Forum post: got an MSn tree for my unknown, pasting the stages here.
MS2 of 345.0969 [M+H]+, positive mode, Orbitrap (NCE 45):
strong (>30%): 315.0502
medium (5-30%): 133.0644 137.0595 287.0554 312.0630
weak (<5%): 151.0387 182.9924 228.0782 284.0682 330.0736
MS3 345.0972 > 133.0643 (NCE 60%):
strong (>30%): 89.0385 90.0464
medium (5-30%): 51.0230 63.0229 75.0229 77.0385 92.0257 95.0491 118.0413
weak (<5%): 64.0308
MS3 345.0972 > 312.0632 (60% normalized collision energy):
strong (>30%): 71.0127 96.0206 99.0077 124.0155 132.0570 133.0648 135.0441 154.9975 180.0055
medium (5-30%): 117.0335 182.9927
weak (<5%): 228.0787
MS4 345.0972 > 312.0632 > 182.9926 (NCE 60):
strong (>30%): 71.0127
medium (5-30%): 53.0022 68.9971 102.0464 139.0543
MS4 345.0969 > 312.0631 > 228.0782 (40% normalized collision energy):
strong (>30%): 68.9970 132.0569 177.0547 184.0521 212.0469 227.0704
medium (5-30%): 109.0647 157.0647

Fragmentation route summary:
C18H17O7+ -(CH5O)-> C17H12O6+
Formula: C18H16O7
Smiles: O(C)c1c(O)c(OC)c2oc(-c3ccc(OC)cc3)cc(=O)c2c1O
Name: Nevadensin
